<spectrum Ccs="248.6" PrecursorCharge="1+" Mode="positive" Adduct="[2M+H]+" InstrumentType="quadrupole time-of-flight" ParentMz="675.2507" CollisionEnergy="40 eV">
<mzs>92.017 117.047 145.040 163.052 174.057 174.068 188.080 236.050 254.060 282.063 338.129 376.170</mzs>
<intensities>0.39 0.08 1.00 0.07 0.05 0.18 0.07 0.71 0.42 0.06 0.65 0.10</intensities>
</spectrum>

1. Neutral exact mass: 337.1209
2. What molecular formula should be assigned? C14H19N5O3S
3. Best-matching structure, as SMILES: CC(C)(C)S(=O)(=O)CCNC(=O)c1cccc(-n2cnnn2)c1
